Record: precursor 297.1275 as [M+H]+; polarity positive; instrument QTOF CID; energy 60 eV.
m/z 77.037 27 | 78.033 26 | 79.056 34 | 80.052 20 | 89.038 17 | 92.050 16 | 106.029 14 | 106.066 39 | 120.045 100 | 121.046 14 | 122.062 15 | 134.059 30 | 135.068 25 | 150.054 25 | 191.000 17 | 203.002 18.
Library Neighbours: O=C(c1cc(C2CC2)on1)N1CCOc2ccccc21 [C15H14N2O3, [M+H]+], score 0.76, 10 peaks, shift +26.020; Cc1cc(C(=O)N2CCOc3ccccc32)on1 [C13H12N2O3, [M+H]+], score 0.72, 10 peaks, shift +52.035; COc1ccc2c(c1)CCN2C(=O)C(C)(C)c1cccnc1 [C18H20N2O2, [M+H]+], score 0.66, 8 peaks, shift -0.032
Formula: C14H20N2O3S
Smiles: C1CCCCCN1S(=O)(=O)N1CCOc2ccccc21
Name: 4-(azepane-1-sulfonyl)-3,4-dihydro-2H-1,4-benzoxazine
